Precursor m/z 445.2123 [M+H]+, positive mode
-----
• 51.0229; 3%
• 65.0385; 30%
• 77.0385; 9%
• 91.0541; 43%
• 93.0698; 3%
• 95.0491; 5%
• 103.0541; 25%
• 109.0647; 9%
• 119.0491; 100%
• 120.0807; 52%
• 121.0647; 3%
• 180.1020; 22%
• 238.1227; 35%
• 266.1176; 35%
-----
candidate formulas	C12H32N10O4S2 (+0.2 ppm), C27H28N2O4 (+0.3 ppm), C17H34FN2O8P (+3.0 ppm); 80 CHNOPSFCl formulas within 5 ppm
formula	C27H28N2O4
smiles	c1cccc(CC(NC(=O)C(Cc2ccccc2)NC(=O)c2ccc(C)cc2)C(=O)OC)c1
instrument	Orbitrap ID-X, MSn scans merged into one pseudo-MS2
collision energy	merged NCE 15/20/40/60
